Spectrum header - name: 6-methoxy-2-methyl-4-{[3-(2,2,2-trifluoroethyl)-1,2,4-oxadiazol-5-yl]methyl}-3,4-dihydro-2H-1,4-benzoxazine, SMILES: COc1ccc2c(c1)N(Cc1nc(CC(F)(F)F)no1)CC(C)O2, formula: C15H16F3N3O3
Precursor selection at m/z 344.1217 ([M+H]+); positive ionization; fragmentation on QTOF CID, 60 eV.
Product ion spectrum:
```
95.050=13.9
107.037=9.7
123.045=24.1
135.032=63.4
136.041=8.1
138.057=9.6
149.048=10.8 (C8H7NO2+)
150.055=100.0 (C8H8NO2+)
162.056=6.4
164.071=21.7
177.079=8.4
192.102=12.1 (C11H14NO2+)
```
Collision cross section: 170.4
